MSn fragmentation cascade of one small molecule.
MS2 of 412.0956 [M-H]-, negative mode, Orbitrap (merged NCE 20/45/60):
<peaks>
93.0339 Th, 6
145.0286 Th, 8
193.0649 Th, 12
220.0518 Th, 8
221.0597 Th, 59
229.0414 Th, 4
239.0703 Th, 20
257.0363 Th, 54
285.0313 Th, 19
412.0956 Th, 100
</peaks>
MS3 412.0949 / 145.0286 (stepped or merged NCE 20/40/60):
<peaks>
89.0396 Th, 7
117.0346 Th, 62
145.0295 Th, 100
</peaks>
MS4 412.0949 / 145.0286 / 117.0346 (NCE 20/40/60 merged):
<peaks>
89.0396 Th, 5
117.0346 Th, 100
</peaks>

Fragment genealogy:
C22H19ClNO5-, minus C13H14ClNO3 gives C9H5O2-, minus CO gives C8H5O-
{"formula": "C22H20ClNO5", "smiles": "O=C1C(=O)N(CC2CCCO2)C(c2ccc(O)cc2)C1=C(O)c1ccc(Cl)cc1"}
